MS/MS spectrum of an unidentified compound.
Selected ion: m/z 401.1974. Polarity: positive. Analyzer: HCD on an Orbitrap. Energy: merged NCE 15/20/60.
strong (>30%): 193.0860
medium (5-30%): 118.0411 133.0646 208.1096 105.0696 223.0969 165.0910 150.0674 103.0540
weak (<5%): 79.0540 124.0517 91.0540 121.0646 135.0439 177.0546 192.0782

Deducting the [M+H-H2O]+ adduct from the precursor gives 401.1974 + 17.0033 = 418.2007 Da.
5 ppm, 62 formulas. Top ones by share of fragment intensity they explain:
C20H31FO8 +0.9 ppm, 100%
C16H30N6O5S +2.0 ppm, 100%
C21H27FN4O4 -2.3 ppm, 100%
C23H30O7 +3.7 ppm, 100%
Result: C23H30O7 (+3.7 ppm, RDBE 9). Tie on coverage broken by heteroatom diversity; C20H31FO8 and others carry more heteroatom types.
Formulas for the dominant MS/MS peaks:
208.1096 C12H16O3+, loss of C11H13O3
193.0860 C11H13O3+, loss of C12H16O3
133.0646 C9H9O+, loss of C14H20O5
118.0411 C8H6O+, loss of C15H23O5
105.0696 C8H9+, loss of C15H20O6
Output: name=2-(4-Allyl-2,6-dimethoxyphenoxy)-1-(3,4,5-trimethoxyphenyl)-1-propanol; formula=C23H30O7; smiles=C=CCc1cc(OC)c(OC(C)C(O)c2cc(OC)c(OC)c(OC)c2)c(OC)c1
Chemical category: Lignans, neolignans and related compounds
Has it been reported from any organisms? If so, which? Rhaphidophora decursiva
